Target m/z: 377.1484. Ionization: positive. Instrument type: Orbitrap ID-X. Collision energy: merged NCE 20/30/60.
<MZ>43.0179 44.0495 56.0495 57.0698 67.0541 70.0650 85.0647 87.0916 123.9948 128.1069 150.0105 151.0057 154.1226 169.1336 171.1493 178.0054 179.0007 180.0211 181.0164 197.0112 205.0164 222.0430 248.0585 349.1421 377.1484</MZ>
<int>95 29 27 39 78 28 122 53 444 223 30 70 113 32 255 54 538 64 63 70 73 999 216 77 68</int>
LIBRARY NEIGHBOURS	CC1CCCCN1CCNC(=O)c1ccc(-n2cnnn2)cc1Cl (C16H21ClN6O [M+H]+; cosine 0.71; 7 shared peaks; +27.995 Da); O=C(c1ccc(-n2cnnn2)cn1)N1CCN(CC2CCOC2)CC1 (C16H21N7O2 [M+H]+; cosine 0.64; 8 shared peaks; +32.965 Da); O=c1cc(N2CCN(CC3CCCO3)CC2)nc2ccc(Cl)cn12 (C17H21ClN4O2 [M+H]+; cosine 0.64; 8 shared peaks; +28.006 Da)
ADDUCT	[M+H]+
CANDIDATE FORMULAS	C12H26FN2O8P (+0.1 ppm), C17H21ClN6O2 (-0.9 ppm), C13H28O10S (+2.1 ppm), C15H25N2O7P (+3.2 ppm); 58 CHNOPSFCl formulas within 5 ppm
FORMULA	C17H21ClN6O2
FRAGMENTS	171.1493 C9H19N2O+; 154.1226 C9H16NO+; 128.1069 C7H14NO+; 123.9948 C6H3ClN+; 85.0647 C5H9O+
NAME	1-[5-chloro-2-(1H-1,2,3,4-tetrazol-1-yl)benzoyl]-4-[(oxolan-2-yl)methyl]piperazine
SMILES	O=C(c1cc(Cl)ccc1-n1cnnn1)N1CCN(CC2CCCO2)CC1
